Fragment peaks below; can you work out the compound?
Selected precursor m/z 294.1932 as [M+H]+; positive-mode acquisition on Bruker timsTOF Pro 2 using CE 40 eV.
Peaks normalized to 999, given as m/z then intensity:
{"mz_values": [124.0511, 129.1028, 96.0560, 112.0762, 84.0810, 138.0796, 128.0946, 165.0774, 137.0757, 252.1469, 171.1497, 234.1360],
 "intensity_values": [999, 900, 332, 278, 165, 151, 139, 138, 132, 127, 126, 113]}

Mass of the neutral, [M+H]+ basis: 294.1932 - 1.0073 = 293.1859 Da
Entry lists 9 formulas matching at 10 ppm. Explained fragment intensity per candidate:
C11H24FN5O3 -1.3 ppm, 83%
C14H23N5O2 +2.6 ppm, 96%
C12H28N3O3P -3.1 ppm, 59%
C9H24ClN9 +5.5 ppm, 87%
C9H21F2N9 -9.8 ppm, 57%
Top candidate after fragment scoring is C14H23N5O2 at +2.6 ppm with RDBE 6.
The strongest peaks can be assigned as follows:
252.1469 C11H18N5O2+, loss of C3H6
165.0774 C7H9N4O+, loss of C7H15NO
129.1028 C6H13N2O+, loss of C8H11N3O
124.0511 C5H6N3O+, loss of C9H18N2O
112.0762 C6H10NO+, loss of C8H14N4O
96.0560 C4H6N3+, loss of C10H18N2O2
84.0810 C5H10N+, loss of C9H14N4O2
Annotated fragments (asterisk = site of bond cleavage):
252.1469 *C(CN(*)C(=O)Cc1nc(C)n[nH]1)N1CCOCC1
165.0774 *C(C)N(*)C(=O)Cc1nc(C)n[nH]1
124.0511 *C(=O)Cc1nc(C)n[nH]1
96.0560 *Cc1nc(C)n[nH]1
Compound: 2-(3-methyl-1H-1,2,4-triazol-5-yl)-1-[2-methyl-4-(morpholin-4-yl)pyrrolidin-1-yl]ethan-1-one. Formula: C14H23N5O2. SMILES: Cc1n[nH]c(CC(=O)N2CC(N3CCOCC3)CC2C)n1.
